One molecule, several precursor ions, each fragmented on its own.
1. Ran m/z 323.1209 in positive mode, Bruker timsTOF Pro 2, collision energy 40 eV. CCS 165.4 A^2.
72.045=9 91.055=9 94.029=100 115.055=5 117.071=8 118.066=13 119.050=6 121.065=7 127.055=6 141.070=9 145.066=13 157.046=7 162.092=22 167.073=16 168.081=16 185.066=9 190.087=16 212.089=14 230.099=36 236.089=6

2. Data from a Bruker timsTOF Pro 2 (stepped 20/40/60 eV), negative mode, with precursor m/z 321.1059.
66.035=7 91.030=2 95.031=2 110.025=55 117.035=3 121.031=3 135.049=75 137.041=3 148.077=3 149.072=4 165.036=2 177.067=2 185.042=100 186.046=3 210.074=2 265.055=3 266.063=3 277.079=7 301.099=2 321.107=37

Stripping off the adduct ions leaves 322.1136 from 323.1209 as [M+H]+, 322.1132 from 321.1059 as [M-H]-.
Suggest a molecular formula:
C16H16F2N2O3
Fragment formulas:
from the [M-H]- precursor, 277.079 C14H11F2N2O2-, 185.042 C9H7F2O2-, 149.072 C8H9N2O-, 110.025 C5H4NO2-, 66.035 C4H4N-
Write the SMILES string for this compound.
O=C(c1ccc[nH]1)N1CCOC(c2cccc(OC(F)F)c2)C1
Known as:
2-[3-(difluoromethoxy)phenyl]-4-(1H-pyrrole-2-carbonyl)morpholine
